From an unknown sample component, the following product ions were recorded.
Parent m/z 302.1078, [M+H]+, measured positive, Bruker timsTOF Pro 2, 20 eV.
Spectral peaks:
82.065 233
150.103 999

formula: C14H15N5OS
name: 2-{1-[3-(1H-pyrazol-1-yl)azetidin-1-yl]ethyl}-5-(thiophen-2-yl)-1,3,4-oxadiazole
smiles: CC(c1nnc(-c2cccs2)o1)N1CC(n2cccn2)C1
